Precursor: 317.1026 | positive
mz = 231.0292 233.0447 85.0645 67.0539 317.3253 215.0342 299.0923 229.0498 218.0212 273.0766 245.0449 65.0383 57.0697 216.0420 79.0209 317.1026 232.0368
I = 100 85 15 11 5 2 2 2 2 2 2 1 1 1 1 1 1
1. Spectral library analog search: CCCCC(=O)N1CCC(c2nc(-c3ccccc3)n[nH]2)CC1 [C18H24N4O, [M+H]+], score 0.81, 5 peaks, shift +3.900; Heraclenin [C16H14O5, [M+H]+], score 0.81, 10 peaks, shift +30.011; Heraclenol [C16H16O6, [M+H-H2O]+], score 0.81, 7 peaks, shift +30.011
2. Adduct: [M+H]+
3. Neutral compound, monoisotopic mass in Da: 316.0947
4. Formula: C17H16O6
5. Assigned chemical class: Coumarins and derivatives / Furanocoumarins
6. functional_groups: methoxy; benzene ring; furan; epoxide
7. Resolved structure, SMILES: COc1c2ccoc2c(OCC2OC2(C)C)c2oc(=O)ccc12
8. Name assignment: Byakangelicol
9. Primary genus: Angelica
10. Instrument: Orbitrap ID-X
11. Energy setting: NCE 20%
